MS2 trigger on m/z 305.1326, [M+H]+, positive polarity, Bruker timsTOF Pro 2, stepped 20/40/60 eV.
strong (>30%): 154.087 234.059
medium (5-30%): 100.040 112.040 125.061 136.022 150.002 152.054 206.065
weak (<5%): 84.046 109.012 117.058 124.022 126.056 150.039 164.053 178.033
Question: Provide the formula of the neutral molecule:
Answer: C16H20N2O2S
Question: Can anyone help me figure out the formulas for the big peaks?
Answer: 234.059 C12H12NO2S+, 206.065 C11H12NOS+, 154.087 C8H12NO2+, 152.054 C8H10NS+, 150.002 C7H4NOS+, 136.022 C7H6NS+, 112.040 C5H6NO2+, 100.040 C4H6NO2+
Question: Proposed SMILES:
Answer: O=C(CCC(=O)N1CCSc2ccccc21)NCC1CC1
